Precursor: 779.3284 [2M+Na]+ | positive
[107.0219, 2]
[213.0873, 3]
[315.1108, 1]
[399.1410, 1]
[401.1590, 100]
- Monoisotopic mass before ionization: 378.1692
- Molecular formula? C21H22N4O3
- Structure, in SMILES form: COc1ccc(-c2cnc(CNc3ccccc3CN3CCNC3=O)o2)cc1
- Instrument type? Bruker timsTOF Pro 2
- Collision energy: 20/40/60 eV combined
- Collision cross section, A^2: 284.9
